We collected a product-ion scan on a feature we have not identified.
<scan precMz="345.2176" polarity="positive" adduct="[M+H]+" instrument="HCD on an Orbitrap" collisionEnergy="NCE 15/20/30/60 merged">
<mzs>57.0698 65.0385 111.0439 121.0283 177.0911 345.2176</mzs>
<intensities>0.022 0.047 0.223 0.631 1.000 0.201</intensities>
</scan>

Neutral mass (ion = [M+H]+): 345.2176 - 1.0073 = 344.2103 Da.
How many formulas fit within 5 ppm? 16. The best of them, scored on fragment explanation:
C20H28N2O3 +1.0 ppm, 100%
C13H28N8OS -1.0 ppm, 56%
C15H29ClN6O +3.4 ppm, 56%
C14H29N6O2P +4.0 ppm, 100%
Tied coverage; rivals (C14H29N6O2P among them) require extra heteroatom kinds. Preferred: C20H28N2O3, +1.0 ppm, RDBE 8.
The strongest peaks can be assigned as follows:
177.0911 C11H13O2+, loss of C9H16N2O
121.0283 C7H5O2+, loss of C13H24N2O
65.0385 C5H5+, loss of C15H24N2O3
Each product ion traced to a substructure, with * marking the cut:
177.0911 *C(=O)c1cccc(OCC(C)C)c1
121.0283 *Oc1cccc(C(*)=O)c1
Taken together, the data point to CC(C)COc1cccc(C(=O)N2CCCCC2C2CNC(=O)C2)c1 (C20H28N2O3).
